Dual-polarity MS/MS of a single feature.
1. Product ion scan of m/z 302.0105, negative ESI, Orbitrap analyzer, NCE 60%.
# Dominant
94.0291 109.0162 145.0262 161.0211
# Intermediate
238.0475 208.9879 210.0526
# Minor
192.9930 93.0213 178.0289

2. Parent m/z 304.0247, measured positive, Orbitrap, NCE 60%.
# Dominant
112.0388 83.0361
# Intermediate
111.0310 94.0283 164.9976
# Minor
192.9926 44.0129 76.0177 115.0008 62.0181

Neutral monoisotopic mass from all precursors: 303.0178 from 302.0105 as [M-H]-; 303.0174 from 304.0247 as [M+H]+.
FORMULA: C12H8F3NO3S
FRAGMENTS: from the [M-H]- precursor, 145.0262 C7H4F3-, 94.0291 C5H4NO-, 93.0213 C5H3NO-
SMILES: O=S(=O)(c1cccc(C(F)(F)F)c1)c1ccc(O)cn1
